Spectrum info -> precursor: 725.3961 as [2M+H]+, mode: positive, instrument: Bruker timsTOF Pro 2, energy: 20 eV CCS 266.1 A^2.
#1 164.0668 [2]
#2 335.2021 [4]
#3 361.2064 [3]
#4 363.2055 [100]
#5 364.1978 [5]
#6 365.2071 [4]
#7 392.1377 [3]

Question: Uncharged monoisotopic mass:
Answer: 362.1954
Question: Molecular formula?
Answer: C18H26N4O4
Question: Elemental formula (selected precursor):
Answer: C36H53N8O8+
Question: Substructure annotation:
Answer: carboxylic acid; amide; pyridine
Question: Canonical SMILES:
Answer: CC(=O)N(CC(=O)O)C1CCCN(C(=O)c2ccc(N(C)C)nc2)CC1
